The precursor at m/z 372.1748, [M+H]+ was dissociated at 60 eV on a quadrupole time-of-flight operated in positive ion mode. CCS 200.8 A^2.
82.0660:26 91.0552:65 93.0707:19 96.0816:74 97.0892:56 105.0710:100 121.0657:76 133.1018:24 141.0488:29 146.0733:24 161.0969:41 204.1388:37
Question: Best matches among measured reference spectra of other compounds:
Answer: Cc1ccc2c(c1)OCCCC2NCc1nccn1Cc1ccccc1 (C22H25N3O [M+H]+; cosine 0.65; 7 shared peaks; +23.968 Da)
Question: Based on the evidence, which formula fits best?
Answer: C20H25N3O2S
Question: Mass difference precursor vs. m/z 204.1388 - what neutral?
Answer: C7H8N2OS
Question: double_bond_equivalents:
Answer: 10
Question: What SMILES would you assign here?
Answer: Cc1ccc(OC2CCN(CC(=O)Nc3nc4c(s3)CCC4)CC2)cc1
Question: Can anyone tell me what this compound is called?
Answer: N-{4H,5H,6H-cyclopenta[d][1,3]thiazol-2-yl}-2-[4-(4-methylphenoxy)piperidin-1-yl]acetamide
